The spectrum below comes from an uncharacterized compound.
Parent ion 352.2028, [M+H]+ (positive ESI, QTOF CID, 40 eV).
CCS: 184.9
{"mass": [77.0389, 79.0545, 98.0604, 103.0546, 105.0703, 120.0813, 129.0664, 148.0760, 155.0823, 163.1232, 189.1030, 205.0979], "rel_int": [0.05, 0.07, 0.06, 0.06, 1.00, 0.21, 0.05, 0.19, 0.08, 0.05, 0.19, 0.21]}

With [M+H]+ as the ion type, we get M = 352.2028 - 1.0073 = 351.1955.
31 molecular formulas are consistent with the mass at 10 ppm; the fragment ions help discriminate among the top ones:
C18H26FN3O3 -0.8 ppm, 100%
C19H30NO3P -2.3 ppm, 92%
C21H25N3O2 +2.4 ppm, 100%
C16H26ClN7 +4.8 ppm, 91%
C18H29N3O2S -7.2 ppm, 100%
Result: C21H25N3O2 (+2.4 ppm, RDBE 11). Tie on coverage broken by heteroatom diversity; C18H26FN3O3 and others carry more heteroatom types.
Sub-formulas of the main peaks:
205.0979 C11H13N2O2+, loss of C10H13N
189.1030 C11H13N2O+, loss of C10H13NO
155.0823 C7H11N2O2+, loss of C14H15N
148.0760 C9H10NO+, loss of C12H16N2O
120.0813 C8H10N+, loss of C13H16N2O2
105.0703 C8H9+, loss of C13H17N3O2
79.0545 C6H7+, loss of C15H19N3O2
Cleavage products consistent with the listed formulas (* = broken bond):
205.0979 *N(*)C(=O)C(=O)N(C)C(C)c1ccccc1
189.1030 *C(=O)N1CCN(c2ccccc2)CC1
105.0703 *C(C)c1ccccc1
The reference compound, CC(c1ccccc1)N(C)C(=O)C(=O)N1CCN(c2ccccc2)CC1, has the formula C21H25N3O2.
